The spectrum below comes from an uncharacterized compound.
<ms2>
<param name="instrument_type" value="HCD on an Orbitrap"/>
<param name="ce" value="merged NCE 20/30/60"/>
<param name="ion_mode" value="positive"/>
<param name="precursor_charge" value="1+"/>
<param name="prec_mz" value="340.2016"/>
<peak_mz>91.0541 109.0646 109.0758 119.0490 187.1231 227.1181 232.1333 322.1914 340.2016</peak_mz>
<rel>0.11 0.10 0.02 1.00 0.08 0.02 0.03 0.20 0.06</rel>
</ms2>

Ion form [M+H]+; neutral M computed as 340.2016 - 1.0073 = 339.1943.
Tolerance 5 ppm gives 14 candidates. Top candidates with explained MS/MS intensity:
C10H23F2N9O2 +0.1 ppm, 30%
C20H25N3O2 -1.0 ppm, 100%
C13H22FN9O +3.5 ppm, 85%
C17H26FN3O3 -4.4 ppm, 86%
C20H25N3O2 explains the most fragment signal, so it is taken as the formula (-1.0 ppm, 10 rings plus double bonds).
Annotated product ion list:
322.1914 C20H24N3O+, loss of water (H2O)
187.1231 C12H15N2+, loss of C8H11NO2
119.0490 C8H7O+, loss of C12H19N3O
91.0541 C7H7+, loss of C13H19N3O2
Fragment-to-structure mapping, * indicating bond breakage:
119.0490 *C(=O)c1ccc(C)cc1
91.0541 *c1ccc(C)cc1
It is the C20H25N3O2 compound drawn as Cc1ccc(C(=O)NCCCCCC(=O)Nc2ccccc2N)cc1.
Any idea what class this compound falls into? Anilides
